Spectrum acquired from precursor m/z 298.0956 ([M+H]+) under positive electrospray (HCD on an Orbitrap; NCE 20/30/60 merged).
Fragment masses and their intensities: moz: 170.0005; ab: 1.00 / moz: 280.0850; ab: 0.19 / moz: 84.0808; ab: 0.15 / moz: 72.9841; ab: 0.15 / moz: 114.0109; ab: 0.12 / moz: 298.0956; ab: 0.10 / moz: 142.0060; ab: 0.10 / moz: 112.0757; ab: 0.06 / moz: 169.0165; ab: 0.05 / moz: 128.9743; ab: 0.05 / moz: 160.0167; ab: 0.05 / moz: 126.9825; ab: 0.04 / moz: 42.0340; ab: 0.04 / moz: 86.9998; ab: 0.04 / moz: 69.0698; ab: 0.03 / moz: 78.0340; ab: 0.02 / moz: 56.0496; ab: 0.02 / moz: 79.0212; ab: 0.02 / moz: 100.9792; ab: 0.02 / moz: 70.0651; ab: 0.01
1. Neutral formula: C13H16ClN3O3
2. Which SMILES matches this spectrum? COc1ncc(C(=O)NC2CCCCNC2=O)cc1Cl
